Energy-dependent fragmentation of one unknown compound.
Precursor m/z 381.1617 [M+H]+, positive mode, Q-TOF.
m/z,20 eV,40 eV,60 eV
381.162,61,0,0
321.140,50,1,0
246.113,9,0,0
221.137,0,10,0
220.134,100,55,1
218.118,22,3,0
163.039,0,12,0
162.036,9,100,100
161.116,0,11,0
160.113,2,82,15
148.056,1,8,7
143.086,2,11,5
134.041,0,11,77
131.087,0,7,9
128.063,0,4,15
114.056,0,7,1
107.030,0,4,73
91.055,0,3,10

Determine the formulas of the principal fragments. 321.140 C20H18FN2O+; 162.036 C9H5FNO+; 134.041 C8H5FN+
Chemical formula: C22H21FN2O3
Proposed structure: COC(=O)C1(c2ccccc2)CCN(C(=O)c2cc3c(F)cccc3[nH]2)CC1
